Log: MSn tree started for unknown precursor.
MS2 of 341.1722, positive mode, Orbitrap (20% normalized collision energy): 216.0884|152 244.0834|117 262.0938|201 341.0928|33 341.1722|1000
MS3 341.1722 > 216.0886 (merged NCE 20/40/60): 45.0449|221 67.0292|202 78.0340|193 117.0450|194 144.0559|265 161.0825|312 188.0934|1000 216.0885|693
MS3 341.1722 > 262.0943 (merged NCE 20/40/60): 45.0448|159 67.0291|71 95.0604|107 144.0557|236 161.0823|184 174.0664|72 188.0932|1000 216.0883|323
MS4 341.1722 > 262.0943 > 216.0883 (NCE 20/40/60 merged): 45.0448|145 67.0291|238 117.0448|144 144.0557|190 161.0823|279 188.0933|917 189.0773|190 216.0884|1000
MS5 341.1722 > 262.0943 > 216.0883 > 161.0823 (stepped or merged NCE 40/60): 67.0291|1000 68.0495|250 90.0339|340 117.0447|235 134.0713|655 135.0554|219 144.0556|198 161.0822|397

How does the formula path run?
C17H21N6O2+ -(C7H11NO)-> C10H10N5O+
C17H21N6O2+ -(C3H11O2)-> C14H10N6+
ADDUCT: [M+H]+
FORMULA: C17H20N6O2
SMILES: Cc1cc(Nc2cc(N)ncn2)c(=O)n2c1C(=O)NC21CCCCC1
NAME: Tomivosertib
